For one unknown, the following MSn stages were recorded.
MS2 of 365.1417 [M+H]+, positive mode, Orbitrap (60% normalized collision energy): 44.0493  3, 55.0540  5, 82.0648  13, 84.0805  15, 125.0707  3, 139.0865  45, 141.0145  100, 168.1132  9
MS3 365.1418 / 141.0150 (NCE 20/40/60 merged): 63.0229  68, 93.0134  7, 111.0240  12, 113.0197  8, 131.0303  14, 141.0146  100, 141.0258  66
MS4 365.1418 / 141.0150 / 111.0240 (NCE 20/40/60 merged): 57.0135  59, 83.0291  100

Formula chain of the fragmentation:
C17H19F2N4O3+, minus C10H16N4O2 gives C7H3F2O+
- MolecularFormula: C17H18F2N4O3
- Structural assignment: Cc1noc(C2CCCN(C(=O)CNC(=O)c3ccc(F)c(F)c3)C2)n1
